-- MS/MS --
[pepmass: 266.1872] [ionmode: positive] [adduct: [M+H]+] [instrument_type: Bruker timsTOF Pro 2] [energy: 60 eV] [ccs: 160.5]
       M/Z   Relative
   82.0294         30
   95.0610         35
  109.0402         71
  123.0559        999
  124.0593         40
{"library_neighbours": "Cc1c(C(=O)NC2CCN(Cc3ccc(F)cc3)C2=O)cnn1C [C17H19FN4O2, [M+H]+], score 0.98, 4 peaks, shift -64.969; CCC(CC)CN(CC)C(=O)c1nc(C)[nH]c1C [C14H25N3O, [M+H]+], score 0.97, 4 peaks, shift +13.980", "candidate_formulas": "C7H23N9S (+0.8 ppm), C11H24FN3O3 (-0.9 ppm), C14H23N3O2 (+3.4 ppm), C13H28ClNO2 (-3.5 ppm); 8 CHNOPSFCl formulas within 10 ppm", "formula": "C14H23N3O2", "name": "1-[3-(methoxymethyl)-1-methyl-1H-pyrazole-4-carbonyl]azocane", "smiles": "N1(C(=O)c2cn(C)nc2COC)CCCCCCC1"}
